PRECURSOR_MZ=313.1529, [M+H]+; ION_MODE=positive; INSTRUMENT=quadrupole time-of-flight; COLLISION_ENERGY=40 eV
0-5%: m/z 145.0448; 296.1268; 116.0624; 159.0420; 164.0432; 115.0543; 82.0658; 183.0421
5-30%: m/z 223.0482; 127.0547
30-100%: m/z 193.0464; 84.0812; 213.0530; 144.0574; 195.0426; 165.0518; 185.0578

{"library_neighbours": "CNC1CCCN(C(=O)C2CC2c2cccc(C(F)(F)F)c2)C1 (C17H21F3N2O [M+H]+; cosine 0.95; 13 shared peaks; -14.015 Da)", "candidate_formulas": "C16H19F3N2O (+2.2 ppm), C8H18F2N8O3 (-4.4 ppm), C19H18F2N2 (+5.8 ppm), C10H22ClFN6O2 (-6.6 ppm), C9H16F4N8 (+7.1 ppm); 36 CHNOPSFCl formulas within 10 ppm", "formula": "C16H19F3N2O", "smiles": "NC1CCCN(C(=O)C2CC2c2cccc(C(F)(F)F)c2)C1"}
